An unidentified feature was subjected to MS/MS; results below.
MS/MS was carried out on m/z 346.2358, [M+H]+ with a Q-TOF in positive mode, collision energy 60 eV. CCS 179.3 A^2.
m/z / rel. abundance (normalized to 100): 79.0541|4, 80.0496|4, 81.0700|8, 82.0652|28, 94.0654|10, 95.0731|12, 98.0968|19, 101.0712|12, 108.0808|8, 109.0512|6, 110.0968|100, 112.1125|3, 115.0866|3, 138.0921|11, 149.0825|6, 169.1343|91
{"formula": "C17H27N7O", "smiles": "CNC(=O)CN1CCC(CN(C)c2c(C)c(C)nc3ncnn23)CC1"}
